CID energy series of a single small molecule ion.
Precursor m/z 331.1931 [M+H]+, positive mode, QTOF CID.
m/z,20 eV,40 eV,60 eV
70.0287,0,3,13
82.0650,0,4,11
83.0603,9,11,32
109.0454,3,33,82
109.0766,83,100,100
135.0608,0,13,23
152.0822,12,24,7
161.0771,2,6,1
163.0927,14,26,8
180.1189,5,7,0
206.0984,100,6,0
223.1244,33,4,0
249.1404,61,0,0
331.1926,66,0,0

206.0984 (C12H13FNO+) rules the low-energy spectrum, and 109.0766 (C6H9N2+) rules the high-energy one.
Q: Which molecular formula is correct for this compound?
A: C18H23FN4O
Q: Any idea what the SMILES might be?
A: C(c1ccc(F)cc1)C1CCN(C(=O)NC(C)c2cnn(C)c2)C1
